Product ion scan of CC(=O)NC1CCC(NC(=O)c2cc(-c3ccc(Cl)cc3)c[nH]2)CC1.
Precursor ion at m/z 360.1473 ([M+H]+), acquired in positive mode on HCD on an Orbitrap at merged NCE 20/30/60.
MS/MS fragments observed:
strong (over 30%): 60.0444 [C2H6NO+]; 81.0699 [C6H9+]; 98.0964 [C6H12N+]; 140.1069 [C8H14NO+]; 143.0731 [C10H9N+]; 178.0419 [C10H9ClN+]; 204.0213 [C11H7ClNO+]; 301.1102 [C17H18ClN2O+]. medium (5 to 30%): 79.0542 [C6H7+]; 157.1335 [C8H17N2O+]; 183.1128 [C9H15N2O2+]; 221.0478 [C11H10ClN2O+].
